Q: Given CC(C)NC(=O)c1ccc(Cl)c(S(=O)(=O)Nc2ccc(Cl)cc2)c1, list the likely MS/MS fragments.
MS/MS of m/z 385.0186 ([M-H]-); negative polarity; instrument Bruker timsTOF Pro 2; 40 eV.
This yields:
#peak_mz;intensity;label
125.0040;225;
126.0118;999;C6H5ClN-
200.0275;398;
243.0330;174;
285.0809;288;
321.0569;226;
349.0431;310;C16H14ClN2O3S-
385.0219;327;C16H15Cl2N2O3S-
CCS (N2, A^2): 181.8
